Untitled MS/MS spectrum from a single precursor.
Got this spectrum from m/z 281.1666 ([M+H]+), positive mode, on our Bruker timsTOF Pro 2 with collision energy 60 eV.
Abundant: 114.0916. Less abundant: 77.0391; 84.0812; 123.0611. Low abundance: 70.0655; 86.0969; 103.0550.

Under [M+H]+, neutral M equals 281.1666 - 1.0073 = 280.1593 Da.
Against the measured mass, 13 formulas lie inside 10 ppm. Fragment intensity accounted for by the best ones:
C12H22F2N2O3 -1.9 ppm, 96%
C15H21FN2O2 +2.2 ppm, 100%
C8H18F2N8O +7.7 ppm, 96%
Fragment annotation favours C15H21FN2O2, with a +2.2 ppm error and RDBE of 6.
Fragment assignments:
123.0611 C8H8F+, loss of C7H14N2O2
114.0916 C6H12NO+, loss of C9H10FNO
84.0812 C5H10N+, loss of C10H12FNO2
77.0391 C6H5+, loss of C9H17FN2O2; phenyl
70.0655 C4H8N+, loss of C11H14FNO2
Identified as Cc1cc(CNC(=O)C(C)N2CCOCC2)ccc1F (molecular formula C15H21FN2O2).
